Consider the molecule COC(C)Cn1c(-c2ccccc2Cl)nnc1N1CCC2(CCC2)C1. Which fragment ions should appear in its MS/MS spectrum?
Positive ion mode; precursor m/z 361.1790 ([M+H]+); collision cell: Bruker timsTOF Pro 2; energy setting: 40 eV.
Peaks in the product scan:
intense [over 30%]: 73.0649 [C4H9O+], 207.0437 [C9H8ClN4+], 289.1218 [C15H18ClN4+]
moderate [5 to 30%]: 95.0859 [C7H11+], 195.0441, 221.0596 [C10H10ClN4+], 261.0905 [C13H14ClN4+], 287.1057 [C15H16ClN4+], 361.1792 [C19H26ClN4O+]
